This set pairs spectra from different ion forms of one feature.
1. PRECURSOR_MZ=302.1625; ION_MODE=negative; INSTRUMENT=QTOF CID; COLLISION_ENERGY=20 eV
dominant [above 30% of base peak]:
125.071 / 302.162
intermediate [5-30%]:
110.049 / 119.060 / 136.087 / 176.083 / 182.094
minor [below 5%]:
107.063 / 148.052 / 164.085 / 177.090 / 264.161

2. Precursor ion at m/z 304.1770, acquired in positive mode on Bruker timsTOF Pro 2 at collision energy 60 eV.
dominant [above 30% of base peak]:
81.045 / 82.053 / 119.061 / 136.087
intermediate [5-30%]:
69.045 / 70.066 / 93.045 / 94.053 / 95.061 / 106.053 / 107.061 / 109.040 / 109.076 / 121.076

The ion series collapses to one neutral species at 303.1698 from 302.1625 as [M-H]-; 303.1697 from 304.1770 as [M+H]+.
Formula: C15H21N5O2
Fragments: from the [M-H]- precursor, 182.094 C8H12N3O2-, 176.083 C9H10N3O-, 136.087 C7H10N3-, 125.071 C6H9N2O-, 119.060 C7H7N2-
Smiles: Cn1nc(C)c(OCC(=O)N2CCCC2c2ncc[nH]2)c1C
Name: 1-[2-(1H-imidazol-2-yl)pyrrolidin-1-yl]-2-[(1,3,5-trimethyl-1H-pyrazol-4-yl)oxy]ethan-1-one
